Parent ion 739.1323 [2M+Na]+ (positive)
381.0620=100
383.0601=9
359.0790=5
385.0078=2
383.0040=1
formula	C14H13F3N4O2S
instrument	Bruker timsTOF Pro 2
collision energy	20 eV
ccs	252.4
